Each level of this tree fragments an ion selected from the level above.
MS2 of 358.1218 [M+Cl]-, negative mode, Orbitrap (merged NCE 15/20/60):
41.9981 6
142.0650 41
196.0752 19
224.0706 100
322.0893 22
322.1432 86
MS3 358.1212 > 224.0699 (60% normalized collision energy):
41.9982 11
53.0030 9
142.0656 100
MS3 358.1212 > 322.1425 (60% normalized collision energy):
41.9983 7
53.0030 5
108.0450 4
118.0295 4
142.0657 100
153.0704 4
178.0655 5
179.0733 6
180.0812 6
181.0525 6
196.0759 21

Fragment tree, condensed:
C20H21ClNO3- -(ClH)-> C20H20NO3-
FORMULA: C20H21NO3
NAME: N-(1-naphthyl)-2-oxo-1-oxaspiro[4.5]decane-4-carboxamide
SMILES: O=C1CC(C(=O)Nc2cccc3ccccc23)C2(CCCCC2)O1
